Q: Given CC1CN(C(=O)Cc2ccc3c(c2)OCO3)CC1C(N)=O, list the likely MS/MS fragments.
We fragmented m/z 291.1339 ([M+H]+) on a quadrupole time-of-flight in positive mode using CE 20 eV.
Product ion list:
84.082 <36>  112.077 <211>  129.103 <601>  135.045 <236>  149.061 <84>  175.040 <20>  246.113 <36>  273.125 <29>  274.108 <64>  291.135 <1000>
CCS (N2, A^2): 168.0
